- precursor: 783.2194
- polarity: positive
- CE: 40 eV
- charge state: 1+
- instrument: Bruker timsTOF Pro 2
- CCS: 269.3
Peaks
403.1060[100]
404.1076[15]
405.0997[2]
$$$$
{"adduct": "[2M+Na]+", "formula": "C16H20N4O5S", "rdbe": "9"}
